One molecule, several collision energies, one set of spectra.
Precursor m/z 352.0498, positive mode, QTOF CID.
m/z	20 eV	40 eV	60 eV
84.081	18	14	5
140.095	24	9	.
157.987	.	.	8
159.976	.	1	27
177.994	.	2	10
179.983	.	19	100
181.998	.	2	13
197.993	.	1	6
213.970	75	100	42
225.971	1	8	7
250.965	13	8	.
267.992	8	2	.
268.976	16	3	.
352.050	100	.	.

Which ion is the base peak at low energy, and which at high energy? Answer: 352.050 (C13H14ClF3N3OS+) and 179.983 (C6H2ClF3N+), respectively.
{"adduct": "[M+H]+", "fragments": "213.970 C6H4ClF3NS+; 181.998 C6H4ClF3N+; 179.983 C6H2ClF3N+; 177.994 C6H3F3NS+; 159.976 C6HClF2N+; 140.095 C7H12N2O+", "formula": "C13H13ClF3N3OS", "smiles": "CC(C)(C)c1nc(CSc2ncc(C(F)(F)F)cc2Cl)no1"}
